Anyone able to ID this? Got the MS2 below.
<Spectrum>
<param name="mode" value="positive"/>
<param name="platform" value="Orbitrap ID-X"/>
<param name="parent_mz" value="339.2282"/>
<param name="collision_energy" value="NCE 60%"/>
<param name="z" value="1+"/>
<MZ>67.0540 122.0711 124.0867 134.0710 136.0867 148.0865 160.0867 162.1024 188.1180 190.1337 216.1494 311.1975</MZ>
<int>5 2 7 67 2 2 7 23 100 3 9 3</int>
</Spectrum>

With [M+H]+ as the ion type, we get M = 339.2282 - 1.0073 = 338.2209.
There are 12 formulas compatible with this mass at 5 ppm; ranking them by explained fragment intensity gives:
C19H26N6 -2.9 ppm, 100%
C12H31N6O3P +4.1 ppm, 6%
C21H29F3 -3.6 ppm, 4%
With C19H26N6, the peak at m/z 311.1975 becomes C17H23N6+; with C12H31N6O3P it stays unassigned.
Consensus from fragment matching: C19H26N6 (-2.9 ppm error, RDBE 10).
Taking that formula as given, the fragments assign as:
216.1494 C13H18N3+, loss of C6H9N3
190.1337 C11H16N3+, loss of C8H11N3
188.1180 C11H14N3+, loss of C8H13N3
162.1024 C9H12N3+, loss of C10H15N3
160.0867 C9H10N3+, loss of C10H17N3
134.0710 C7H8N3+, loss of C12H19N3
124.0867 C6H10N3+, loss of C13H17N3
67.0540 C5H7+, loss of C14H20N6
Compound: Cc1cnc(N(C)C2CCCN(c3cc(C4CCC4)ncn3)C2)nc1; Formula: C19H26N6
